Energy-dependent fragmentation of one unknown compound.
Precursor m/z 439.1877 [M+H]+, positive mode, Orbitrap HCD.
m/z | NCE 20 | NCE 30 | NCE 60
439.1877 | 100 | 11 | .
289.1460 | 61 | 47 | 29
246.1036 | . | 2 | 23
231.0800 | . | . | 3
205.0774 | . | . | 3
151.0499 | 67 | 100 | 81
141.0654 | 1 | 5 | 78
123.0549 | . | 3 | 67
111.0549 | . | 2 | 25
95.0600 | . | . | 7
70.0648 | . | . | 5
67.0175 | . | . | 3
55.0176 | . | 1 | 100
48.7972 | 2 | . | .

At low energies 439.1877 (C22H24FN6O3+) dominates the spectrum; 55.0176 (C3H3O+) does so at high energies.
MS2 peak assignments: 289.1460 C15H18FN4O+, 246.1036 C13H13FN3O+, 151.0499 C7H7N2O2+, 123.0549 C6H7N2O+, 111.0549 C5H7N2O+, 55.0176 C3H3O+
Based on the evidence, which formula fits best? C22H23FN6O3
What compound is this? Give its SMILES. COc1ccc(-c2ncnc(N3CCN(C(=O)Cn4cnc(C)cc4=O)CC3)c2F)cc1
